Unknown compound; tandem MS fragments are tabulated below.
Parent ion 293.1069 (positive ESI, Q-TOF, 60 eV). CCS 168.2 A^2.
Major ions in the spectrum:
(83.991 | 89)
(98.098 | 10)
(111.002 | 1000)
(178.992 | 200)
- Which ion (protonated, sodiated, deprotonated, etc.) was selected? [M+H]+
- what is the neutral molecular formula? C13H16N4O2S
- Any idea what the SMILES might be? O=C(NCC1CCCNC1)c1cnc2sccn2c1=O
